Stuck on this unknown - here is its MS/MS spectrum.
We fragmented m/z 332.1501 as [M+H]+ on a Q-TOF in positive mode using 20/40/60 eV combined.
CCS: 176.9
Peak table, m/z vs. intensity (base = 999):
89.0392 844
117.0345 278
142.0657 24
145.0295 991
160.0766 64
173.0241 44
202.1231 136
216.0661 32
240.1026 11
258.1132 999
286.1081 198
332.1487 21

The [M+H]+ assignment implies a neutral mass of 332.1501 - 1.0073 = 331.1428 Da.
With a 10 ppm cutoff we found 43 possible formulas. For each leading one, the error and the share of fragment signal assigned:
C11H21N7O3S +0.5 ppm, 98%
C9H23FN5O5P +2.2 ppm, 77%
C18H21NO5 +2.6 ppm, 100%
C16H18FN5O2 -4.9 ppm, 93%
Highest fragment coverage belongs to C18H21NO5, which deviates by +2.6 ppm and has RDBE 9.
Interpretation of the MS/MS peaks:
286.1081 C16H16NO4+, loss of ethanol (C2H6O)
258.1132 C15H16NO3+, loss of C3H6O2
216.0661 C12H10NO3+, loss of C6H12O2
202.1231 C13H16NO+, loss of C5H6O4
173.0241 C10H5O3+, loss of C8H17NO2
160.0766 C10H10NO+, loss of C8H12O4
145.0295 C9H5O2+, loss of C9H17NO3
117.0345 C8H5O+, loss of C10H17NO4
Spectrum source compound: CCCN(C(=O)c1cc2ccccc2c(=O)o1)C(C)C(=O)OCC, C18H21NO5.
